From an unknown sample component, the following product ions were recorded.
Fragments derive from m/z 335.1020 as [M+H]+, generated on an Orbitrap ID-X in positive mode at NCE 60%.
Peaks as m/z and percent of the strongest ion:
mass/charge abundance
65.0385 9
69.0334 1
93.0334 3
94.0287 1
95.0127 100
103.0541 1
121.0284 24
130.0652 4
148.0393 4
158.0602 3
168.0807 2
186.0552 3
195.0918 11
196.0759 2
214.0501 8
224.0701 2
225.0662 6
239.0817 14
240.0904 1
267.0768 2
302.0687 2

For [M+H]+ the neutral molecule weighs 335.1020 - 1.0073 = 334.0947.
Within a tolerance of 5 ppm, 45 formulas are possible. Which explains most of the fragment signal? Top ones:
C14H15ClN6O2 +0.7 ppm, 100%
C9H12F2N8O4 -0.7 ppm, 100%
C19H14N2O4 -1.9 ppm, 98%
C10H16FN6O4P -2.2 ppm, 100%
Result: C19H14N2O4 (-1.9 ppm, RDBE 14). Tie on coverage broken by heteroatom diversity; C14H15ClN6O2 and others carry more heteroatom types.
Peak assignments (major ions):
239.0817 C14H11N2O2+, loss of C5H4O2
225.0662 C13H9N2O2+, loss of C6H6O2
214.0501 C12H8NO3+, loss of C7H7NO
195.0918 C13H11N2+, loss of C6H4O4
148.0393 C8H6NO2+, loss of C11H9NO2
121.0284 C7H5O2+, loss of C12H10N2O2
95.0127 C5H3O2+, loss of C14H12N2O2
65.0385 C5H5+, loss of C14H10N2O4
Which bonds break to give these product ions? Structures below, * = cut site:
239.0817 *Nc1ccc2c(c1)C(=O)N(C)c1ccccc1O2
225.0662 *Nc1ccc2c(c1)C(=O)N(*)c1ccccc1O2
214.0501 *C(=O)c1cc(NC(=O)c2ccco2)ccc1*
148.0393 *Oc1ccccc1N(C)C(*)=O
Annotation: c1(C(=O)Nc2ccc3c(c2)C(=O)N(C)c2ccccc2O3)ccco1, C19H14N2O4
